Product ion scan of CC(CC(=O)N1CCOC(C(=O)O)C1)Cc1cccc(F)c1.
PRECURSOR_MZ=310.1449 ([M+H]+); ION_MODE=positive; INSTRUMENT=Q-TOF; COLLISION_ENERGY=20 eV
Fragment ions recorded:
"mass","RA"
"132.066","999"
"179.088","781"
"310.146","480"
"109.046","147"
"86.061","130"
"161.077","119"
"151.093","57"
"264.140","56"
Ion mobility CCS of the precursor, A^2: 165.0
